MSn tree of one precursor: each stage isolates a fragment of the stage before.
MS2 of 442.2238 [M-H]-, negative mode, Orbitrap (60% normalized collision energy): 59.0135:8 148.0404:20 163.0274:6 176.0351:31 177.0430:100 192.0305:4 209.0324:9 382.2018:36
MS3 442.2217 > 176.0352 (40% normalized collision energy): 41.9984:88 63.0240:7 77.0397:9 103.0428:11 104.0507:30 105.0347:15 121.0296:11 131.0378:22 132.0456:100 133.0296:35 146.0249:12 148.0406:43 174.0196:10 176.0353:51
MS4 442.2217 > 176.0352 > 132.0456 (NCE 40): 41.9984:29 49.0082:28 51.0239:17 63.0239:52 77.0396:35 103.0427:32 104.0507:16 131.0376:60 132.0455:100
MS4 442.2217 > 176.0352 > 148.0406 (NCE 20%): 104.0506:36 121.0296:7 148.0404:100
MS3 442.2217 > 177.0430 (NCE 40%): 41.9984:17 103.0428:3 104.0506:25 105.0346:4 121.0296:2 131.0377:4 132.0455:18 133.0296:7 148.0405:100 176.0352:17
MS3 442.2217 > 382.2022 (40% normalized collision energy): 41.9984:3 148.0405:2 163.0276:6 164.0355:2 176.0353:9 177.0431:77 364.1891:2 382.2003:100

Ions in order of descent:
C25H32NO6- -(C16H26O3)-> C9H6NO3- -(CO2)-> C8H6NO-
C25H32NO6- -(C16H26O3)-> C9H6NO3- -(CO)-> C8H6NO2-
C25H32NO6- -(C16H25O3)-> C9H7NO3-
C25H32NO6- -(C2H4O2)-> C23H28NO4-
Determine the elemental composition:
C25H33NO6
SMILES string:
CC(=O)OC1C(O)CC2(C)C(CCC(C)C23Cc2c(O)cc4c(c2O3)CNC4=O)C1(C)C
Which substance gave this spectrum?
Chartarlactam K
